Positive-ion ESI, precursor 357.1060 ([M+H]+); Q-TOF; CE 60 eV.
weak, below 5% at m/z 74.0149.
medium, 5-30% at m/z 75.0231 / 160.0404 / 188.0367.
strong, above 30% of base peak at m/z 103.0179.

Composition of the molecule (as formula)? C16H15F3N2O4. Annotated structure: CC1OCCN(C(=O)c2ccc3c(c2)C(=O)N(C)C3=O)C1C(F)(F)F. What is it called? rac-2-methyl-5-[(2R,3R)-2-methyl-3-(trifluoromethyl)morpholine-4-carbonyl]-2,3-dihydro-1H-isoindole-1,3-dione.
